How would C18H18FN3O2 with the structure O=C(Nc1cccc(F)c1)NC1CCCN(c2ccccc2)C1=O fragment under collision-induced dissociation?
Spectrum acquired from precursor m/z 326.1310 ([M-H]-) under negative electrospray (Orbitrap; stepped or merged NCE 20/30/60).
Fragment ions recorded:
41.9981 = 33 = CNO- | 67.0184 = 4 = C4H3O- | 84.0450 = 3 = C4H6NO- | 92.0502 = 8 = C6H6N- | 110.0407 = 30 = C6H5FN- | 135.0360 = 2 = C7H4FN2- | 141.0457 = 4 = C9H5N2- | 159.0921 = 3 = C10H11N2- | 169.0771 = 5 = C11H9N2- | 177.0826 = 6 = C10H10FN2-
178.0667 = 7 | 190.0668 = 6 = C11H9FNO- | 192.0335 = 4 | 212.0825 = 42 = C12H10N3O- | 215.0818 = 6 = C12H11N2O2- | 283.1244 = 5 = C17H16FN2O- | 298.1357 = 4 = C17H17FN3O- | 326.1312 = 100 = C18H17FN3O2-
